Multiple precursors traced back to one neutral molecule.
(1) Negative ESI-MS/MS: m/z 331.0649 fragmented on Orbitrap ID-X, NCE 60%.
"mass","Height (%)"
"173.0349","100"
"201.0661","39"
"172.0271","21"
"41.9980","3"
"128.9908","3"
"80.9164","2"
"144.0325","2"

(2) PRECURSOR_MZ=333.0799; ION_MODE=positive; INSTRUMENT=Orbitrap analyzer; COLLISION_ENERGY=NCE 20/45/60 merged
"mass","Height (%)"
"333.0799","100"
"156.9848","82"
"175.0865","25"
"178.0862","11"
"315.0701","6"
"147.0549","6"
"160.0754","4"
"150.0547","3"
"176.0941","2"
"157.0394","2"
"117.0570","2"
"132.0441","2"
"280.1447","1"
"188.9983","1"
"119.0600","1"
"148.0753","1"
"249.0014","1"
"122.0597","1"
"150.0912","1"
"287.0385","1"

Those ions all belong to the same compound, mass 332.0722 from 331.0649 as [M-H]-, 332.0726 from 333.0799 as [M+H]+.
{"formula": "C17H14ClFN2O2", "fragments": "from the [M+H]+ precursor, 315.0701 C17H13ClFN2O+; 175.0865 C10H11N2O+; 160.0754 C10H10NO+; 156.9848 C7H3ClFO+; 147.0549 C8H7N2O+", "smiles": "CCN1C(=O)Cc2cc(NC(=O)c3c(F)cccc3Cl)ccc21"}
